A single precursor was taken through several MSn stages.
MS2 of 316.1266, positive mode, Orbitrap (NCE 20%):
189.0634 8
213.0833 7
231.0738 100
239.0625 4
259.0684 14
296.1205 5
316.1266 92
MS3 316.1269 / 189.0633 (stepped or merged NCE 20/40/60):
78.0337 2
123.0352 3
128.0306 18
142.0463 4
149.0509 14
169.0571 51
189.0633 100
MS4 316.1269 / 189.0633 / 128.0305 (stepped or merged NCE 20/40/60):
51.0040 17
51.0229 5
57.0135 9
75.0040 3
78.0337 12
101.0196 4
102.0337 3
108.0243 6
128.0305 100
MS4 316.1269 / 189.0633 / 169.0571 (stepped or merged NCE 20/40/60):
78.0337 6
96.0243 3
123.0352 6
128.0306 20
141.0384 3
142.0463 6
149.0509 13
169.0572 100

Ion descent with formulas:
C14H17F3N3O2+, minus C6H9NO2 gives C8H8F3N2+, minus C2H4FN gives C6H4F2N+
C14H17F3N3O2+, minus C6H9NO2 gives C8H8F3N2+, minus FH gives C8H7F2N2+
ADDUCT: [M+H]+
FORMULA: C14H16F3N3O2
SMILES: N1(c2ncccc2C(F)(F)F)CCOC(C(=O)NC2CC2)C1
